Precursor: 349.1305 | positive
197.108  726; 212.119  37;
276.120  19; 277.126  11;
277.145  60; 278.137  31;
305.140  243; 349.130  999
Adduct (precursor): [M+H]+
Molecular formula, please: C19H16N4O3
Identify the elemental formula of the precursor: C19H17N4O3+
Which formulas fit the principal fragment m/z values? 305.140 C18H17N4O+, 197.108 C13H13N2+
Single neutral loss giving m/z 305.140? CO2
Which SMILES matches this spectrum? O=c1oc(-c2ccco2)nn1Cc1nn(-c2ccccc2)c2c1CCC2
MS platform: Bruker timsTOF Pro 2
Energy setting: 20 eV
CCS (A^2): 184.9
